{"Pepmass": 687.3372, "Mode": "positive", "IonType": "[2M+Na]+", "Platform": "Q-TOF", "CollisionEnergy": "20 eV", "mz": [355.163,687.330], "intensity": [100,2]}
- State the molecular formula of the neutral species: C18H24N2O4
- Which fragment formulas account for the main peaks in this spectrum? 355.163 C18H24N2NaO4+
